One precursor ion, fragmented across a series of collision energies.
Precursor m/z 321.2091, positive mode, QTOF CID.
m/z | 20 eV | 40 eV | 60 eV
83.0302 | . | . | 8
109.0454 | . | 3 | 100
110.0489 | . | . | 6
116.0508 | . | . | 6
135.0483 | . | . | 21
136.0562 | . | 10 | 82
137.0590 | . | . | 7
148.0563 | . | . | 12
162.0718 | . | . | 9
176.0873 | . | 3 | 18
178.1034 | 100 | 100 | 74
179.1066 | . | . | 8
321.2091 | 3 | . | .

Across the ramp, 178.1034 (C11H13FN+) is the base peak at the low end and 109.0454 (C7H6F+) at the high end.
Q: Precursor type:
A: [M+H]+
Q: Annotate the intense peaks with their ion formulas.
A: 178.1034 C11H13FN+; 176.0873 C11H11FN+; 148.0563 C9H7FN+; 136.0562 C8H7FN+; 135.0483 C8H6FN+; 109.0454 C7H6F+
Q: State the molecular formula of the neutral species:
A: C17H25FN4O
Q: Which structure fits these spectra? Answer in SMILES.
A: NC(=O)NC1CCN(Cc2c(F)cccc2N2CCCC2)CC1
Q: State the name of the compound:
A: (1-{[2-fluoro-6-(pyrrolidin-1-yl)phenyl]methyl}piperidin-4-yl)urea
